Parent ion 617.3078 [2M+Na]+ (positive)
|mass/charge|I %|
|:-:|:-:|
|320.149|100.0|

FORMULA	C16H19N5O
INSTRUMENT	Bruker timsTOF Pro 2
COLLISION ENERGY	60 eV
CCS	229.1
